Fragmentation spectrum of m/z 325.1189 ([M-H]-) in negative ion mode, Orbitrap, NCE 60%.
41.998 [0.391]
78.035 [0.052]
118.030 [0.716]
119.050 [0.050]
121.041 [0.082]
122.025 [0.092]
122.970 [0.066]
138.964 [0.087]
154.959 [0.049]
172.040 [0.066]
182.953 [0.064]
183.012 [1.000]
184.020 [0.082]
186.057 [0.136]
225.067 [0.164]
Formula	C18H18N2O4
Groups	carboxylic acid, amide, methoxy, benzene ring, pyridine
Smiles	COc1ccc(C(NC(=O)c2cc(C(=O)O)ccn2)C2CC2)cc1
